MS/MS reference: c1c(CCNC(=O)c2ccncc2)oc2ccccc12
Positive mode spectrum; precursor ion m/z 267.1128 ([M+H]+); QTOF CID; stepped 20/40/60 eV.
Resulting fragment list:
267.113,90% C16H15N2O2+
145.065,14% C10H9O+
135.056,44% C7H7N2O+
123.056,21% C6H7N2O+
107.037,13% C6H5NO+
79.042,100% C5H5N+
